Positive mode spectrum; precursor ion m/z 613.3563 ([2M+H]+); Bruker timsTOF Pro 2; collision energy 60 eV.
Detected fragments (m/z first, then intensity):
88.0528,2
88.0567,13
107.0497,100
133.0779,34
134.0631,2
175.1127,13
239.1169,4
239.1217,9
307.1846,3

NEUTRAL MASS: 306.1744
FORMULA: C17H23FN2O2
FRAGMENTS: 133.0779 C5H10FN2O+; 107.0497 C7H7O+; 88.0567 C4H7FN+
SMILES: O=C(NCc1ccccc1OC1CCCC1)C1CC(F)CN1
NAME: (2R,4S)-N-{[2-(cyclopentyloxy)phenyl]methyl}-4-fluoropyrrolidine-2-carboxamide
